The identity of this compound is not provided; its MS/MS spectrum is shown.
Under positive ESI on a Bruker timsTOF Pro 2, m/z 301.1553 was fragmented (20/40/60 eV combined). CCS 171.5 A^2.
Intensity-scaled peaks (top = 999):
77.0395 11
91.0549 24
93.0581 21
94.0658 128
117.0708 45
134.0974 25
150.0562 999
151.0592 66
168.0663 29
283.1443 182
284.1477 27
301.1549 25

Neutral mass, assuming [M+H]+: 301.1553 - 1.0073 = 300.1480 Da.
33 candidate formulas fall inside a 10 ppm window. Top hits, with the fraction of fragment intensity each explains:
C10H20N8OS -0.2 ppm, 87%
C17H20N2O3 +2.1 ppm, 94%
C12H21ClN6O +5.0 ppm, 94%
C11H21N6O2P +5.5 ppm, 94%
C10H17FN8O2 +7.2 ppm, 94%
Tie-break: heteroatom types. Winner C17H20N2O3 (+2.1 ppm, RDBE 9); runner-up C12H21ClN6O needs more element kinds.
Main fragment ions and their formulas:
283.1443 C17H19N2O2+, loss of water (H2O)
150.0562 C8H8NO2+, loss of C9H13NO
117.0708 C9H9+, loss of C8H12N2O3
94.0658 C6H8N+, loss of C11H13NO3
Substructure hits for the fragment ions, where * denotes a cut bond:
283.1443 *C(CNC(=O)c1c(C)cc(C)[nH]c1=O)Cc1ccccc1
150.0562 *C(=O)c1c(C)cc(C)[nH]c1=O
117.0708 *CC(*)Cc1ccccc1
Output: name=N-(2-hydroxy-3-phenylpropyl)-4,6-dimethyl-2-oxo-1,2-dihydropyridine-3-carboxamide; formula=C17H20N2O3; smiles=Cc1cc(C)c(C(=O)NCC(O)Cc2ccccc2)c(=O)[nH]1
